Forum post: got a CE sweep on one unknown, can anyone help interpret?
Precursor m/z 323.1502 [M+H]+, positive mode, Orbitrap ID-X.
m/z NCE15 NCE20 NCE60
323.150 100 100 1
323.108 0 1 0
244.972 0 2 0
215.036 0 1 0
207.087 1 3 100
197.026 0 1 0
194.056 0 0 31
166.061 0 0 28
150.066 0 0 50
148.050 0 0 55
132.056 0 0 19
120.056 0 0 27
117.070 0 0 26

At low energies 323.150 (C18H19N4O2+) dominates the spectrum; 207.087 (C9H11N4O2+) does so at high energies.
{"formula": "C18H18N4O2", "smiles": "CN(C(=O)c1cc(=O)[nH]c2ncn(C)c12)C1Cc2ccccc2C1"}
